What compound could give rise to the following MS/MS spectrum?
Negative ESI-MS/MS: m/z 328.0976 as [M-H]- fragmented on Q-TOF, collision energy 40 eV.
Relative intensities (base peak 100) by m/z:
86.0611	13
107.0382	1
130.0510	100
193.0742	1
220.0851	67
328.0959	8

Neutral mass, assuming [M-H]-: 328.0976 + 1.0073 = 329.1049 Da.
How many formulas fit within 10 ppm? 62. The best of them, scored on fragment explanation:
C11H13F2N7O3 +0.3 ppm, 100%
C9H15F4N7S +0.9 ppm, 100%
C13H19N3O5S +1.0 ppm, 100%
Fragments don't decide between C13H19N3O5S and C11H13F2N7O3 here. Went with C13H19N3O5S (+1.0 ppm, RDBE 6).
So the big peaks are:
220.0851 C11H12N2O3-, loss of C2H6NO2S
130.0510 C5H8NO3-, loss of C8H10N2O2S
86.0611 C4H8NO-, loss of C9H10N2O4S
Assign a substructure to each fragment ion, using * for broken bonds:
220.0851 *Nc1cccc(OC(=O)N2CCOCC2)c1
130.0510 *OC(=O)N1CCOCC1
86.0611 *N1CCOCC1
Pretty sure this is N(C)(C)S(=O)(=O)Nc1cccc(OC(=O)N2CCOCC2)c1 - formula checks out as C13H19N3O5S.
